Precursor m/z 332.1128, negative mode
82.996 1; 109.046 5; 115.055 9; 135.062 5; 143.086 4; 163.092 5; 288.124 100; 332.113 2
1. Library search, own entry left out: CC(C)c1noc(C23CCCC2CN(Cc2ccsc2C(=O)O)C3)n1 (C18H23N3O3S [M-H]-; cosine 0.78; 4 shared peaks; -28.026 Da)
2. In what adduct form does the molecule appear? [M-H]-
3. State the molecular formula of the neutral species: C18H20FNO2S
4. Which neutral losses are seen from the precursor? CO2 (carbon dioxide) to 288.124
5. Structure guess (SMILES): O=C(O)c1sccc1CN1CCC(Cc2ccccc2F)CC1
6. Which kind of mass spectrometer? Bruker timsTOF Pro 2
7. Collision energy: 20/40/60 eV combined
8. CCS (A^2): 184.9
